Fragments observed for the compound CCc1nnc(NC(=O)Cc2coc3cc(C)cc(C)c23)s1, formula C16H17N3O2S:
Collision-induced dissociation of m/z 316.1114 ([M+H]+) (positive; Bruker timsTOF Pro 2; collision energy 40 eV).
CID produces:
S [over 30%]: 159.0813 [C11H11O+]; 156.0233 [C5H6N3OS+]. M [5 to 30%]: 131.0863 [C10H11+]; 130.0442 [C4H8N3S+]; 113.0174 [C4H5N2S+]. W [up to 5%]: 187.0762 [C12H11O2+]; 116.0624 [C9H8+]; 100.9809; 91.0547; 88.0218.
Collision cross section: 176.7
